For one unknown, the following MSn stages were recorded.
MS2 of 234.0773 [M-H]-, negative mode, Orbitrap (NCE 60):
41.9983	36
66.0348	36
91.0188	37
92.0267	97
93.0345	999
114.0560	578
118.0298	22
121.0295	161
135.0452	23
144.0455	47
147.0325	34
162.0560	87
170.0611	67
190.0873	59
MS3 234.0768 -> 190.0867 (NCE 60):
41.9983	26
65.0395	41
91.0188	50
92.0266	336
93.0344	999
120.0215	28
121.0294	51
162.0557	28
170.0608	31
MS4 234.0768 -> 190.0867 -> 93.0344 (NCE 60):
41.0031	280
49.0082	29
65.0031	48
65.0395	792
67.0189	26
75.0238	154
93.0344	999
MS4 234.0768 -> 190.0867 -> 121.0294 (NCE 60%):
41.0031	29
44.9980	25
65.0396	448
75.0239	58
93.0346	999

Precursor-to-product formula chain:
C12H12NO4- -(CO2)-> C11H12NO2- -(C5H7NO)-> C6H5O-
C12H12NO4- -(CO2)-> C11H12NO2- -(C4H7N)-> C7H5O2-
Molecular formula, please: C12H13NO4. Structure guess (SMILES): O=C(O)C1CCCN1C(=O)c1ccccc1O. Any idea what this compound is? 1-(2-hydroxybenzoyl)pyrrolidine-2-carboxylic acid.
